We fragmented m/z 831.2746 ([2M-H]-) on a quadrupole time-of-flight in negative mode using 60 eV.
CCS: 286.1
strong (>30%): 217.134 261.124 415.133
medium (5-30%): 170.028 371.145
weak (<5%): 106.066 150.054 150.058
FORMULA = C21H24N2O5S
FRAGMENTS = 415.133 C21H23N2O5S-, 261.124 C14H17N2O3-, 217.134 C13H17N2O-, 170.028 C7H8NO2S-
SMILES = Cc1cc(NC(=O)C2CCN(S(=O)(=O)Cc3ccccc3)CC2)ccc1C(=O)O
NAME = 2-methyl-4-(1-phenylmethanesulfonylpiperidine-4-amido)benzoic acid
